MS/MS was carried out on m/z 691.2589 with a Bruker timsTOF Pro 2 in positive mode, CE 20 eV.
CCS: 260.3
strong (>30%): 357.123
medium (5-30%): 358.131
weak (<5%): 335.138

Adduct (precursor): [2M+Na]+. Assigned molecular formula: C17H22N2O3S.
